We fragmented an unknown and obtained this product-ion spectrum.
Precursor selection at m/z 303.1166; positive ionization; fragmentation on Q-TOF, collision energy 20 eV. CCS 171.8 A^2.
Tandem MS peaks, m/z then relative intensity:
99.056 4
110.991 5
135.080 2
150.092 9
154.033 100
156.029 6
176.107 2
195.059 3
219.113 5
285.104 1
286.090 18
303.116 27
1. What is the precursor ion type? [M+H]+
2. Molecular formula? C16H18N2O2S
3. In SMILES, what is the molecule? COc1ccccc1C1CN(C(=O)c2cccs2)CCN1
